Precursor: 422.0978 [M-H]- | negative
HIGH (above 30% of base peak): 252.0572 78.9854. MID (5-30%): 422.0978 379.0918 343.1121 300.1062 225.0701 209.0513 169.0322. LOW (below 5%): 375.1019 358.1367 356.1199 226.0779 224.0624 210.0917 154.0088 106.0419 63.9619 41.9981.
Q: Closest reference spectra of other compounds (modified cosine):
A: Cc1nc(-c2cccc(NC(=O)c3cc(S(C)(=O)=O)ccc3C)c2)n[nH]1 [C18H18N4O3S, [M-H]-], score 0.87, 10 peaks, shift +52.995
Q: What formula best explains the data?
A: C22H18FN3O3S
Q: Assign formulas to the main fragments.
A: 343.1121 C21H14FN3O-; 226.0779 C13H9FN3-; 209.0513 C13H6FN2-; 169.0322 C8H9O2S-; 78.9854 CH3O2S-; 63.9619 O2S-
Q: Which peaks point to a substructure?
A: 41.9981 = cyanate
Q: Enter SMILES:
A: Cc1ccc(S(C)(=O)=O)cc1C(=O)Nc1ccc(-c2nc3c(F)cccc3[nH]2)cc1
Q: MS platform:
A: Orbitrap ID-X
Q: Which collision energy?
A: NCE 45
